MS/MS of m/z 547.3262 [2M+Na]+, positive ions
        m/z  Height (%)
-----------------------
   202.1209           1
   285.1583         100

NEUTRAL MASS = 262.1681
FORMULA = C15H22N2O2
FRAGMENTS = 285.1583 C15H22N2NaO2+
NAME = 1-cyclohexyl-3-cyclopropyl-1-[(furan-3-yl)methyl]urea
SMILES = O=C(NC1CC1)N(Cc1ccoc1)C1CCCCC1
INSTRUMENT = Bruker timsTOF Pro 2
COLLISION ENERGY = 40 eV
CCS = 241.9
